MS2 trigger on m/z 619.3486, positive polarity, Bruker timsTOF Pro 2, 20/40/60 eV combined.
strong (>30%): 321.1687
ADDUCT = [2M+Na]+
FORMULA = C17H22N4O
FRAGMENTS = 321.1687 C17H22N4NaO+
